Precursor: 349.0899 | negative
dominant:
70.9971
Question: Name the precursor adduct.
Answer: [M-H]-
Question: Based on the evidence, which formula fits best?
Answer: C16H19ClN4OS
Question: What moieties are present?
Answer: amide; tertiary amine; benzene ring; piperidine; aryl chloride
Question: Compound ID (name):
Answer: N-{1-[(4-chlorophenyl)methyl]piperidin-4-yl}-4-methyl-1,2,3-thiadiazole-5-carboxamide
Question: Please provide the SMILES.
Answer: Cc1nnsc1C(=O)NC1CCN(Cc2ccc(Cl)cc2)CC1
Question: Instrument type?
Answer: Bruker timsTOF Pro 2
Question: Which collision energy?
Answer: stepped 20/40/60 eV
Question: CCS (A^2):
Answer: 190.5
